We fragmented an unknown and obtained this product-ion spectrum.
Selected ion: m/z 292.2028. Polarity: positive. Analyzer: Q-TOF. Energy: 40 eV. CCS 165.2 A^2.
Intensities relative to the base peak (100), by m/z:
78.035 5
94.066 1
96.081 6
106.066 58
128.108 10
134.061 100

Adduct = [M+H]+
Formula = C16H25N3O2
Groups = amide, methoxy, tertiary amine, pyridine, pyrrolidine
Smiles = COC1CC(CN(C)C(=O)CCc2ccccn2)N(C)C1
